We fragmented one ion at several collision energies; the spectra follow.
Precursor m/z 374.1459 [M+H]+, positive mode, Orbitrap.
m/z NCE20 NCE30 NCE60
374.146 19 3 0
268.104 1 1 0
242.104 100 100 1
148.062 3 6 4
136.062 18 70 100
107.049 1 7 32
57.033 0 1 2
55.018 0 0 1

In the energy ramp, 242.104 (C12H12N5O+) starts as the base peak and 136.062 (C5H6N5+) ends as it.
{"fragments": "242.104 C12H12N5O+; 136.062 C5H6N5+; 107.049 C7H7O+", "formula": "C17H19N5O5", "class": "Nucleosides, nucleotides, and analogues / Purine nucleosides", "name": "N6-(4-Hydroxybenzyl)-adenosine", "smiles": "OCC1OC(n2cnc3c(NCc4ccc(O)cc4)ncnc32)C(O)C1O"}
